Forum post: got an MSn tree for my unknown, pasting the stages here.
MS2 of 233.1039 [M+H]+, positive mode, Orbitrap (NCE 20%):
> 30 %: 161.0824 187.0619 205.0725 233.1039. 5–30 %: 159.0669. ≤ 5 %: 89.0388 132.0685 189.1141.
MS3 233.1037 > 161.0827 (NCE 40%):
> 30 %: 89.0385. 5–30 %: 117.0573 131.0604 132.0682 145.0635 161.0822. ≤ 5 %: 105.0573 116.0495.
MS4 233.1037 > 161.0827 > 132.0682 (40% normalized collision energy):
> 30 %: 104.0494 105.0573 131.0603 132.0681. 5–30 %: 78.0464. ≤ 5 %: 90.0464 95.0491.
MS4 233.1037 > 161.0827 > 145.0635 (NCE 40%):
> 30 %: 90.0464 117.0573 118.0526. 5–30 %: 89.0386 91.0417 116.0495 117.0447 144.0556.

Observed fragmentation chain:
C11H13N4O2+ -(C3H4O2)-> C8H9N4+ -(HN2)-> C8H8N2+
C11H13N4O2+ -(C3H4O2)-> C8H9N4+ -(H2N)-> C8H7N3+
Identify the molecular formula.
C11H12N4O2
Based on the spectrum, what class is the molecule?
Organoheterocyclic compounds > Diazanaphthalenes > Benzodiazines
In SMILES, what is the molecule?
CCOC(=O)NNc1nncc2ccccc12
What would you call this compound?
todralazine
